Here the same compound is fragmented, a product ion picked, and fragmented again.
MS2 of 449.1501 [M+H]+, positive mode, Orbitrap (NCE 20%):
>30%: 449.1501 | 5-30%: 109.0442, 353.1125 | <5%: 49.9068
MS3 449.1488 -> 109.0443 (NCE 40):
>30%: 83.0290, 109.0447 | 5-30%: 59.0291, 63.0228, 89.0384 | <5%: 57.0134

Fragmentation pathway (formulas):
C25H22FN2O5+ -(C18H16N2O5)-> C7H6F+
Give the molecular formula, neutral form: C25H21FN2O5. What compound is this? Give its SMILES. O=C(COc1cccc2c1CCN(Cc1ccc(F)cc1)C2=O)Nc1ccc2c(c1)OCO2.
